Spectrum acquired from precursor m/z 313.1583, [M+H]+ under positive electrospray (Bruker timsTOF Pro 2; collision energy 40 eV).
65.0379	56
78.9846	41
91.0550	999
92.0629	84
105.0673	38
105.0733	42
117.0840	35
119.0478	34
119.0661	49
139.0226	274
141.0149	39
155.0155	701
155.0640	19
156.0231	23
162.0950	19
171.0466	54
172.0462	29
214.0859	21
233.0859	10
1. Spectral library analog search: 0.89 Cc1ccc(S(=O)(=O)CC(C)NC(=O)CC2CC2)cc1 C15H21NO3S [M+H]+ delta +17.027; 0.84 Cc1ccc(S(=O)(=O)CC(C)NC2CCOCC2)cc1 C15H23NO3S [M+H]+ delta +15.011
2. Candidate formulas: C13H18F2N6O (0.0 ppm), C15H24N2O3S (+0.8 ppm), C15H22ClFN4 (-2.2 ppm), C11H24N2O8 (-7.2 ppm); 36 CHNOPSFCl formulas within 10 ppm
3. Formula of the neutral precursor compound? C15H24N2O3S
4. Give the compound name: 3-tert-butyl-1-[1-(4-methylbenzenesulfonyl)propan-2-yl]urea
5. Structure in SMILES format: Cc1ccc(S(=O)(=O)CC(C)NC(=O)NC(C)(C)C)cc1
